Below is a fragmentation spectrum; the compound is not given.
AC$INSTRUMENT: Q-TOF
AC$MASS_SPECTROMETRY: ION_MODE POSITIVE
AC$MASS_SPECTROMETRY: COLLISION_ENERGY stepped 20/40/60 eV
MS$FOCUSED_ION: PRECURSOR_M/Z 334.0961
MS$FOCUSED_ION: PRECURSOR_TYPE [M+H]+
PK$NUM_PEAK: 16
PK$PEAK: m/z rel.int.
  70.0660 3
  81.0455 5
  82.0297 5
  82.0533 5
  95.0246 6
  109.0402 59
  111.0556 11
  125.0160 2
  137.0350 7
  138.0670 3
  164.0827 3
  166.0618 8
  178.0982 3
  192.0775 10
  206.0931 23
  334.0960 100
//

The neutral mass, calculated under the [M+H]+ assumption, is 334.0961 - 1.0073 = 333.0888 Da.
Mass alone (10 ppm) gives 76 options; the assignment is C16H16ClN3O3, error +2.4 ppm, RDBE 10.
Explaining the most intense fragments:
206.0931 C10H12N3O2+, loss of C6H5ClO
192.0775 C9H10N3O2+, loss of C7H7ClO
166.0618 C7H8N3O2+, loss of C9H9ClO
111.0556 C5H7N2O+, loss of C11H10ClNO2
109.0402 C5H5N2O+, loss of C11H12ClNO2
We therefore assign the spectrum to COc1nccc(C(=O)N2CCC(Oc3cccc(Cl)c3)C2)n1, a compound of formula C16H16ClN3O3.
